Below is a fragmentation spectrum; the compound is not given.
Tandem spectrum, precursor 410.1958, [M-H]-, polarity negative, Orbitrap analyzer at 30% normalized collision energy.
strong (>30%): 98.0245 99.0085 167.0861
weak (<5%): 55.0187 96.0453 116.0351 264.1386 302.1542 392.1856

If [M-H]- is correct, the neutral compound is 410.1958 + 1.0073 = 411.2031 Da.
Formula: C24H29NO5, -3.6 ppm, RDBE 11 (one of 40 candidates at 5 ppm).
Here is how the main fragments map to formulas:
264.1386 C18H18NO-, loss of C6H10O4
167.0861 C13H11-, loss of C11H17NO5
116.0351 C4H6NO3-, loss of C20H22O2
99.0085 C4H3O3-, loss of C20H25NO2
98.0245 C4H4NO2-, loss of C20H24O3
55.0187 C3H3O-, loss of C21H25NO4
Fragment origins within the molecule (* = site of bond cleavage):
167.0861 *Cc1ccc(-c2ccccc2)cc1
116.0351 *NC(=O)CCC(=O)O
99.0085 *C(=O)CCC(=O)O
98.0245 *NC(=O)CCC(*)=O
Is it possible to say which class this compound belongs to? Benzene and substituted derivatives / Biphenyls and derivatives
The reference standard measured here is Sacubitril, C24H29NO5, c1cc(-c2ccccc2)ccc1CC(CC(C)C(=O)OCC)NC(=O)CCC(=O)O.
